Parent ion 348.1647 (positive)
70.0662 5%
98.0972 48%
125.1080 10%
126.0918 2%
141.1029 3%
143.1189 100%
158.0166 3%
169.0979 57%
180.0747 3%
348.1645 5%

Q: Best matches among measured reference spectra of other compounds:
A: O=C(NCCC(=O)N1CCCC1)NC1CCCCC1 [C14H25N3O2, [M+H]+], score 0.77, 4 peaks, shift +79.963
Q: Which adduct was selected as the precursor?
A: [M+H]+
Q: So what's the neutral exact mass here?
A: 347.1569
Q: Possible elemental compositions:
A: C14H20F3N5O2 (+1.5 ppm), C11H22ClN9O2 (-3.1 ppm), C12H28ClFN3O3P (+9.6 ppm), C10H25N3O10 (+9.9 ppm); 51 CHNOPSFCl formulas within 10 ppm
Q: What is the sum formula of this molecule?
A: C14H20F3N5O2
Q: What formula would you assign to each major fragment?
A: 180.0747 C6H9F3N3+, 169.0979 C8H13N2O2+, 143.1189 C7H15N2O+, 125.1080 C7H13N2+, 98.0972 C6H12N+, 70.0662 C4H8N+
Q: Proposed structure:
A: CCN1CCCC(NC(=O)Nc2cnn(CC)c2C(F)(F)F)C1=O
Q: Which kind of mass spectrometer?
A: Bruker timsTOF Pro 2
Q: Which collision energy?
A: 20/40/60 eV combined
Q: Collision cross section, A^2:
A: 174.4
